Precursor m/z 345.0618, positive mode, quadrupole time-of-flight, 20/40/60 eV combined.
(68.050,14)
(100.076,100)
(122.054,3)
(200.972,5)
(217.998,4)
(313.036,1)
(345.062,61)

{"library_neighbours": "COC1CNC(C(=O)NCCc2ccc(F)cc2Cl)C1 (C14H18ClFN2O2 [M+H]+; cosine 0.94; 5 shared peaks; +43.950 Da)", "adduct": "[M+H]+", "formula": "C14H18BrFN2O2", "smiles": "COC1CNC(C(=O)NCCc2cc(Br)ccc2F)C1"}
